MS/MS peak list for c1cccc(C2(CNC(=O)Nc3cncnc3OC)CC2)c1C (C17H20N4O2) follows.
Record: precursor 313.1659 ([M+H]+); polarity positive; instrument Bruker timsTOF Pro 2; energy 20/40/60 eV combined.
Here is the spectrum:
# peak_mz, rel. int., annotation
91.0551, 23, C7H7+
98.0719, 26, C4H8N3+
99.0558, 46, 
111.0194, 152, 
115.0547, 34, C9H7+
117.0703, 92, C9H9+
126.0666, 545, C5H8N3O+
145.1016, 122, C11H13+
152.0459, 772, C6H6N3O2+
162.1283, 38, C11H16N+
313.1667, 1000, C17H21N4O2+
